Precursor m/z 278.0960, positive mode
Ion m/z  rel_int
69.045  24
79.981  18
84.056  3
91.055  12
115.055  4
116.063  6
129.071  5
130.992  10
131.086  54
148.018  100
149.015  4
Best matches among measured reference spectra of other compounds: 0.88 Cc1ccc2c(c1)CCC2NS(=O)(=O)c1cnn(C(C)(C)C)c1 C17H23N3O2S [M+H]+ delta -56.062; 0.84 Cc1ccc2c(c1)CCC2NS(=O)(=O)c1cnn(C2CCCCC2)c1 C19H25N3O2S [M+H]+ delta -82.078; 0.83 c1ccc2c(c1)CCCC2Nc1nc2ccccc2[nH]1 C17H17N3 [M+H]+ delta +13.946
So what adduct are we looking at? [M+H]+
Q: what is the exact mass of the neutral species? 277.0885
Possible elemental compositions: C13H15N3O2S (+0.8 ppm), C21H11N (-1.5 ppm), C10H16FN3O3S (-3.3 ppm), C10H13F2N3O4 (+4.7 ppm); 31 CHNOPSFCl formulas within 10 ppm
Write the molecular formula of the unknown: C13H15N3O2S
What's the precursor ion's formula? C13H16N3O2S+
Interpreted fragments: 131.086 C10H11+; 130.992 C3H3N2O2S+; 91.055 C7H7+; 79.981 H2NO2S+; 69.045 C3H5N2+
Peaks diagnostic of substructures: 91.055 = benzyl/tropylium
Equivalents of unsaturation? 8
Annotated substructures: sulfonamide; benzene ring; pyrazole
Suggested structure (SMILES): Cc1ccc2c(c1)CCC2NS(=O)(=O)c1cn[nH]c1
Name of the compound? N-(5-methyl-2,3-dihydro-1H-inden-1-yl)-1H-pyrazole-4-sulfonamide
Instrument: Bruker timsTOF Pro 2
CE: 40 eV
CCS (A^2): 165.4
